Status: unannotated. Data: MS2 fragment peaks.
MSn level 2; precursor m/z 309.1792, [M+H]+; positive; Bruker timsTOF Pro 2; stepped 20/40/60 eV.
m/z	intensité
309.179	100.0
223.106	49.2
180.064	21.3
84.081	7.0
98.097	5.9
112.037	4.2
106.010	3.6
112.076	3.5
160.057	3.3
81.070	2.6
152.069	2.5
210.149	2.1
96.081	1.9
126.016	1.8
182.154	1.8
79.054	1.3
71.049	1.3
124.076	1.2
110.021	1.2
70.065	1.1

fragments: 223.106 C9H14F3N2O+; 180.064 C7H9F3NO+; 112.037 C3H5F3N+; 98.097 C6H12N+; 84.081 C5H10N+
diagnostic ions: 84.081 = tetrahydropyridinium (piperidine type)
formula: C14H23F3N2O2
smiles: O=C(NCC(F)(F)F)C1CCCN(CCC2CCCO2)C1
name: 1-[2-(oxolan-2-yl)ethyl]-N-(2,2,2-trifluoroethyl)piperidine-3-carboxamide
